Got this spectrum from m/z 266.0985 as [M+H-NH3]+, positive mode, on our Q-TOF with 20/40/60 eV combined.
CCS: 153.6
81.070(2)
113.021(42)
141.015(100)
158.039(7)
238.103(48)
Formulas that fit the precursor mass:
C14H16F2N2O2 (-0.7 ppm), C17H18N2S (-4.6 ppm), C7H13F3N8O (+4.7 ppm), C13H24Cl2O2 (+8.6 ppm), C12H18N4O2S (+9.7 ppm); 26 CHNOPSFCl formulas within 10 ppm
Formula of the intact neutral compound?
C14H16F2N2O2
What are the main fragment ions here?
238.103 C13H14F2NO+, 141.015 C7H3F2O+, 113.021 C6H3F2+
Which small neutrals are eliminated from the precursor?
CO (carbon monoxide) to 238.103
Deduced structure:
NC(=O)C1(NC(=O)c2cc(F)ccc2F)CCCCC1
Library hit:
N-(1-carbamoylcyclohexyl)-2,5-difluorobenzamide
